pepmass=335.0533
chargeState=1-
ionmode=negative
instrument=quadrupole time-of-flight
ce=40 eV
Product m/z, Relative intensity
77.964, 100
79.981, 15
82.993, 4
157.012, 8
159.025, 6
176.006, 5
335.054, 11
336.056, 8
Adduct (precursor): [M-H]-. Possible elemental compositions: C15H16N2O3S2 (+1.0 ppm), C11H19ClF2O5S (-1.2 ppm), C8H22ClN4O2PS2 (-1.4 ppm), C18H7F3N4 (-5.1 ppm); 113 CHNOPSFCl formulas within 10 ppm. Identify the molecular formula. C15H16N2O3S2. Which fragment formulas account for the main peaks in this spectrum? 79.981 H2NO2S-; 77.964 NO2S-. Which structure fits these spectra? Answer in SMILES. c1cccc(N(CC2CC2)C(=O)c2csc(S(N)(=O)=O)c2)c1.
